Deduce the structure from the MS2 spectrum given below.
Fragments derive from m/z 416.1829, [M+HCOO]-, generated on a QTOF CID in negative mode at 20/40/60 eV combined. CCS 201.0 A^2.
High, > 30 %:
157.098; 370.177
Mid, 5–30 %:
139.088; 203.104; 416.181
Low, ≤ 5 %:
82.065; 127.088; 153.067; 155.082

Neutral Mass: 371.1845
Precursor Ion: C21H26N3O6-
Fragments: 370.177 C20H24N3O4-; 157.098 C7H13N2O2-; 139.088 C7H11N2O-
Neutral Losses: CH2O2 (formic acid from the adduct) to 370.177
Formula: C20H25N3O4
Rdbe: 10
Groups: amide; alcohol; methoxy; urea; benzene ring; pyrrolidine
Smiles: CNC(=O)CC1CN(C(=O)NCc2cc(OC)c3ccccc3c2)CC1O
